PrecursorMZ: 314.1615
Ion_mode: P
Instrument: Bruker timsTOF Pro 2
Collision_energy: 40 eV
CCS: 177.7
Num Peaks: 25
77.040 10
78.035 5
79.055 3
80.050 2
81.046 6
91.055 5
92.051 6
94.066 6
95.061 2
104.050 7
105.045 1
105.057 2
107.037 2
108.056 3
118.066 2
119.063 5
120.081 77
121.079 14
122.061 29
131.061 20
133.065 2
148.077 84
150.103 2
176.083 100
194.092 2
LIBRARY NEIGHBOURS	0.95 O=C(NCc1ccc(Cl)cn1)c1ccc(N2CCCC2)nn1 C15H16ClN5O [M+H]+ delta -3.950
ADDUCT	[M+H]+
CANDIDATE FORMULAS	C16H19N5O2 (+1.1 ppm), C12H27NO6S (-5.4 ppm), C14H18F3N5 (+8.9 ppm); 26 CHNOPSFCl formulas within 10 ppm
FORMULA	C16H19N5O2
GROUPS	amide; methoxy; pyridine; pyrrolidine
SMILES	COc1cccc(CNC(=O)c2ccc(N3CCCC3)nn2)n1
